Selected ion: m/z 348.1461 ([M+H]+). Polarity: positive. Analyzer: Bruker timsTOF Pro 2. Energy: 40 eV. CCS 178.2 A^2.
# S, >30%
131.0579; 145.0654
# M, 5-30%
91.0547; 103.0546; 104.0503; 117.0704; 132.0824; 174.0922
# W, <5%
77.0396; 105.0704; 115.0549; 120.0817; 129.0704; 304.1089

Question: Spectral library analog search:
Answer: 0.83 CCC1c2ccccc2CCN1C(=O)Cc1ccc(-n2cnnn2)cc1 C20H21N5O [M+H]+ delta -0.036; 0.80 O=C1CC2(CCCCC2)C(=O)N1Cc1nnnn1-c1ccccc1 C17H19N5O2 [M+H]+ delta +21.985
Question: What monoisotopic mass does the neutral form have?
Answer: 347.1382
Question: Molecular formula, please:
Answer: C19H17N5O2
Question: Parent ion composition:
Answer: C19H18N5O2+
Question: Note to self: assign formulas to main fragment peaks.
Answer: 145.0654 C10H9O+, 117.0704 C9H9+, 91.0547 C7H7+
Question: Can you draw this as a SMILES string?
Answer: CC1(c2ccccc2)CC(=O)N(Cc2nnnn2-c2ccccc2)C1=O
